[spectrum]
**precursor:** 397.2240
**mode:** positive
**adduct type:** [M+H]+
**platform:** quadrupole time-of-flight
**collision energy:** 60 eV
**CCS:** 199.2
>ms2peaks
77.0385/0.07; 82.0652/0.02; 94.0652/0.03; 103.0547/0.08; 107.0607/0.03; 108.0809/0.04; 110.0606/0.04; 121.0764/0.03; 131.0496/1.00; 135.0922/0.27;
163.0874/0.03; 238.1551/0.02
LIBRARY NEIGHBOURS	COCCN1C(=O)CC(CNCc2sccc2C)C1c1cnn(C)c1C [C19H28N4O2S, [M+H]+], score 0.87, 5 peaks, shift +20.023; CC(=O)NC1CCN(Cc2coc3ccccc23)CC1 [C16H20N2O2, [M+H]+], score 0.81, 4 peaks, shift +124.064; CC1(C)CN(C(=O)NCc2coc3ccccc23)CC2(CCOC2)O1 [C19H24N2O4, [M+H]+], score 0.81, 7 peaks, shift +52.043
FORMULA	C22H28N4O3
PRECURSOR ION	C22H29N4O3+
GROUPS	lactam; methoxy; secondary amine; benzene ring; furan; pyrazole
SMILES	COCCN1C(=O)CC(CNCc2cc3ccccc3o2)C1c1cnn(C)c1C
